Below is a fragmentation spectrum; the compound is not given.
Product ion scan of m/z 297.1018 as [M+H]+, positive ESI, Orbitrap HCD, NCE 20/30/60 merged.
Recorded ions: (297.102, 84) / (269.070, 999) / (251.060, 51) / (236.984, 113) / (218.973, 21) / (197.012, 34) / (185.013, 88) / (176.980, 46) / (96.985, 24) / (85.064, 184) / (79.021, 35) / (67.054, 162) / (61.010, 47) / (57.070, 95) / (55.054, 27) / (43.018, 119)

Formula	C12H16N4O3S
Smiles	CCOC(=O)c1ncn2nc(NCC3CCCO3)sc12
